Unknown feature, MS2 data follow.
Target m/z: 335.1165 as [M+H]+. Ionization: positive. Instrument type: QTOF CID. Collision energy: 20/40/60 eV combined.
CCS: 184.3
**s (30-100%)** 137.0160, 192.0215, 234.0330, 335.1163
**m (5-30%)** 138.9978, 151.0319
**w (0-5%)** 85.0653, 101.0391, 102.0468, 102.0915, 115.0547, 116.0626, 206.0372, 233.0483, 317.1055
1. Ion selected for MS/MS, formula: C17H20ClN2O3+
2. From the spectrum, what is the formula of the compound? C17H19ClN2O3
3. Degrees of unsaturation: 9
4. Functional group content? amide; benzene ring; aryl chloride
5. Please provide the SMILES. O=C(CCc1ncc(-c2ccccc2Cl)o1)NCC1CCCO1
